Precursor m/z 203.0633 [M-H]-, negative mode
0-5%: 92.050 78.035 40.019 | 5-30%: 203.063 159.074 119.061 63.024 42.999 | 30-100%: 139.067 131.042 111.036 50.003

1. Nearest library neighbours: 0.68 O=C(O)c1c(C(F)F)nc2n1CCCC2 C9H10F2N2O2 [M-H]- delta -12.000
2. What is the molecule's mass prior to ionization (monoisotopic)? 204.0710
3. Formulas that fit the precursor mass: C13H13Cl (0.0 ppm), C8H10F2N2O2 (-2.2 ppm), C11H9FN2O (+3.4 ppm), C9H14FO2P (-4.7 ppm)
4. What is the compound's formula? C8H10F2N2O2
5. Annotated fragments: 139.067 C7H8FN2-, 131.042 C5H5F2N2-, 111.036 C5H4FN2-
6. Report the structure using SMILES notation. FC(F)c1cc(C)n(C(C)C(=O)O)n1
7. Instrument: Orbitrap ID-X, MSn scans merged into one pseudo-MS2
8. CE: NCE 20/30/40/60 merged
